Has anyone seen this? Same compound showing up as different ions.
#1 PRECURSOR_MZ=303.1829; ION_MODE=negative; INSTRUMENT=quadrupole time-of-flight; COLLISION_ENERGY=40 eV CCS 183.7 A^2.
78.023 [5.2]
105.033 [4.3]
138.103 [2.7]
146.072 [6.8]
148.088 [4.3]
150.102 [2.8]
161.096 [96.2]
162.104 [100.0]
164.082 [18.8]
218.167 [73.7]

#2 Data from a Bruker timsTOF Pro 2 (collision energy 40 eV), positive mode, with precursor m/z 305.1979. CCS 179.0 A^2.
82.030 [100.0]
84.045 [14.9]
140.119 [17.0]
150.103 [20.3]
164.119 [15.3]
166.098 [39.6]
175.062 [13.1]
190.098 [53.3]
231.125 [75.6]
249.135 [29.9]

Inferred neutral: 304.1902 from 303.1829 as [M-H]-; 304.1906 from 305.1979 as [M+H]+
1. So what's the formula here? C16H24N4O2
2. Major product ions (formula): from the [M+H]+ precursor, 249.135 C12H17N4O2+, 231.125 C12H15N4O+, 166.098 C8H12N3O+, 150.103 C8H12N3+, 82.030 C4H4NO+
3. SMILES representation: Cc1cc(C(=O)Nc2cc(C(C)(C)C)nn2C(C)(C)C)on1
